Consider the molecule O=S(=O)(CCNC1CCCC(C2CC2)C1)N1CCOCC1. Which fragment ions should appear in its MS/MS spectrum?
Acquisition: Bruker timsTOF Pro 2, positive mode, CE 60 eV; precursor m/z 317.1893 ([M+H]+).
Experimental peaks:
mzs <- c(65.039, 67.054, 70.066, 77.039, 79.054, 81.070, 86.061, 87.068, 88.076, 93.070, 95.086)
intensities <- c(4, 16, 7, 14, 57, 100, 3, 2, 29, 2, 5)
ann <- c("C5H5+", "C5H7+", "C4H8N+", "C6H5+", "C6H7+", "C6H9+", "C4H8NO+", "C4H9NO+", "C4H10NO+", "C7H9+", "C7H11+")
Collision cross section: 180.0
